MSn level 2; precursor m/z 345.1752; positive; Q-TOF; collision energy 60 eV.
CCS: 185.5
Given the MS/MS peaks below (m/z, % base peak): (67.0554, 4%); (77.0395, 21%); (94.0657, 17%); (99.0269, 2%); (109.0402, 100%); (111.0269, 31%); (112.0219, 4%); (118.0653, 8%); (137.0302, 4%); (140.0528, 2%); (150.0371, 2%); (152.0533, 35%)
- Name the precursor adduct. [M+H]+
- So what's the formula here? C18H24N4OS
- Substructures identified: amide; pyrrolidine; pyrazole; thiazole
- Proposed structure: Cc1nc(C2CCCN2C(=O)c2cc(C)n(C(C)C3CC3)n2)cs1
